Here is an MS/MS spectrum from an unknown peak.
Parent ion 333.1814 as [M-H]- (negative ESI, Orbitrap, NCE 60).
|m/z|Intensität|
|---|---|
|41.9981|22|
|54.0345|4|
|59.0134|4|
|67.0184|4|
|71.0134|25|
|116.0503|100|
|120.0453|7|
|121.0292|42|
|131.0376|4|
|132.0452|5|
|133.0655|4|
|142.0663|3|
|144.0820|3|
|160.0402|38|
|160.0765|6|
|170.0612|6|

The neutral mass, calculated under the [M-H]- assumption, is 333.1814 + 1.0073 = 334.1887 Da.
12 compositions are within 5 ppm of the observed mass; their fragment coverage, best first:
C18H26N2O4 -1.7 ppm, 100%
C12H27N6O3P +1.3 ppm, 42%
C11H23FN8O3 +2.9 ppm, 42%
C11H26N8O2S -3.8 ppm, 41%
Formula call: C18H26N2O4 | -1.7 ppm | RDBE 7
Diagnostic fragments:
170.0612 C11H8NO-, loss of C7H17NO3
160.0765 C10H10NO-, loss of C8H15NO3
160.0402 C9H6NO2-, loss of C9H19NO2
120.0453 C7H6NO-, loss of C11H19NO3
116.0503 C8H6N-, loss of C10H19NO4
71.0134 C3H3O2-, loss of C15H22N2O2
41.9981 CNO-, loss of C17H25NO3; cyanate
Matched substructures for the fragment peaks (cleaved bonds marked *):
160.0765 *CCC(*)NC(=O)c1ccccc1
160.0402 *C(=O)C(*)NC(=O)c1ccccc1
120.0453 *NC(=O)c1ccccc1
71.0134 *CCC(=O)O
Output: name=proglumide; formula=C18H26N2O4; smiles=C(CC)N(CCC)C(=O)C(CCC(=O)O)NC(=O)c1ccccc1
